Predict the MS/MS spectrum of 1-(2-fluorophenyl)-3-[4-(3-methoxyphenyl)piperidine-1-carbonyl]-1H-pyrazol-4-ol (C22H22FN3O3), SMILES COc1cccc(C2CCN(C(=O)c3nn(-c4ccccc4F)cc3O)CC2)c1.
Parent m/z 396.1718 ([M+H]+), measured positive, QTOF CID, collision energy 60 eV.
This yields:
mz,intensity
75.0234,2
84.0813,9
95.0298,16
102.0346,5
121.0656,3
122.0407,77
150.0363,8
192.1394,18
205.0414,100
Ion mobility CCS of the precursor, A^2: 200.8
